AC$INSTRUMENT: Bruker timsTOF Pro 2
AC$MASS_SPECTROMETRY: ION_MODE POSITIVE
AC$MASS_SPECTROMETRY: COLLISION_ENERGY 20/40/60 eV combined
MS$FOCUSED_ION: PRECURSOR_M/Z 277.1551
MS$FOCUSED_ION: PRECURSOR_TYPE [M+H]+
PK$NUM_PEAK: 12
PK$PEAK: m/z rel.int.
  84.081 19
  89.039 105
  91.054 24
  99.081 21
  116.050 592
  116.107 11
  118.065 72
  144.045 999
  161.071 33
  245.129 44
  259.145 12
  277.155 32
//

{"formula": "C15H20N2O3", "smiles": "COCC(C)(CCO)NC(=O)c1ccc2[nH]ccc2c1", "name": "N-(4-hydroxy-1-methoxy-2-methylbutan-2-yl)-1H-indole-5-carboxamide"}
